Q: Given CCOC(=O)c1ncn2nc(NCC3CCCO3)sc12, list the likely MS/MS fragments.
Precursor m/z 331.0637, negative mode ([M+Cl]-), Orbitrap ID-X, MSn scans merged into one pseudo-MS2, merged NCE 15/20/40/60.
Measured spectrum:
**mid [5-30%]** 124.9815, 70.9835, 125.0721, 57.9756
**high [30-100%]** 295.0869 [C12H15N4O3S-], 125.9894, 170.0156, 97.9944
